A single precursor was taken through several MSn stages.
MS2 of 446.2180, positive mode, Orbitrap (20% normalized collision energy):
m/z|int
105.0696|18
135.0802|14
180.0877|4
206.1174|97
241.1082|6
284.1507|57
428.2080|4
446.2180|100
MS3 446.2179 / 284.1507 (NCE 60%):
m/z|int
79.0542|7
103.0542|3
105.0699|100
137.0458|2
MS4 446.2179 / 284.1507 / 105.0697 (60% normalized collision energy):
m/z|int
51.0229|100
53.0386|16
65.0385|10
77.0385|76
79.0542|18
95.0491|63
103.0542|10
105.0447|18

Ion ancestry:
C25H28N5O3+, minus C10H10O2 gives C15H18N5O+, minus C7H9N5O gives C8H9+
adduct: [M+H]+
formula: C25H27N5O3
smiles: CCOc1ccc(CC(=O)NCCn2ncc3c(=O)n(Cc4ccccc4C)cnc32)cc1
